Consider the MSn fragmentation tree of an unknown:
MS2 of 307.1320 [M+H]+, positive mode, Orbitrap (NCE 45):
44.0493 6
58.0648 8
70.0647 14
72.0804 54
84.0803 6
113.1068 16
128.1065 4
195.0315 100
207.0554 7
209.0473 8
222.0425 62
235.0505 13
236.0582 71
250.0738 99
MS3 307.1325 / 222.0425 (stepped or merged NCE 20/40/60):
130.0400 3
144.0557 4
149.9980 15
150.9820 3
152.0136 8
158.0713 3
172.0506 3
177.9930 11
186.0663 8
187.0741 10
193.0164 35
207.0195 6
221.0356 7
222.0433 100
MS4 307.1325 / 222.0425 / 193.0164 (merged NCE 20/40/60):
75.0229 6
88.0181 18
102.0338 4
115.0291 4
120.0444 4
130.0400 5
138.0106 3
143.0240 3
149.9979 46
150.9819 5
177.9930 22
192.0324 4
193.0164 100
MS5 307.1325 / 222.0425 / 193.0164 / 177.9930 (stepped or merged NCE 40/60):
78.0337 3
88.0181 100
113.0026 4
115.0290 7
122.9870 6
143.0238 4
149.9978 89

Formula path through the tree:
C15H20ClN4O+, minus C5H11N gives C10H9ClN3O+, minus CH3N gives C9H6ClN2O+, minus CH3 gives C8H3ClN2O+
formula	C15H19ClN4O
smiles	Clc1cc2c(N3CCCN(C)CC3)ncnc2cc1OC
